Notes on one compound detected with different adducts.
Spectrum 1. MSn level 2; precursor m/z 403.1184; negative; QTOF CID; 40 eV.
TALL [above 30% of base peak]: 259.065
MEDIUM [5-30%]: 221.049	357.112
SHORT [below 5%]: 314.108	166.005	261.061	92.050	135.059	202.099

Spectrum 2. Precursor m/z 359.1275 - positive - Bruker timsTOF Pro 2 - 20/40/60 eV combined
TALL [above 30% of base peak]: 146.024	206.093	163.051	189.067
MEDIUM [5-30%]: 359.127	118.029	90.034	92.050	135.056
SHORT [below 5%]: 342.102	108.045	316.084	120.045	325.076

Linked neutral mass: 358.1202 from 403.1184 as [M+HCOO]-; 358.1202 from 359.1275 as [M+H]+
Question: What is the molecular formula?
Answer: C18H19ClN4O2
Question: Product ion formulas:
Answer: from the [M+HCOO]- precursor, 357.112 C18H18ClN4O2-; 314.108 C17H17ClN3O-; 259.065 C14H12ClN2O-; 221.049 C11H10ClN2O-; 166.005 C8H5ClNO-
Question: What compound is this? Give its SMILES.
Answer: NC(=O)Nc1cccc(C(=O)N2CCNCC2c2cccc(Cl)c2)c1
Question: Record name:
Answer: {3-[2-(3-chlorophenyl)piperazine-1-carbonyl]phenyl}urea
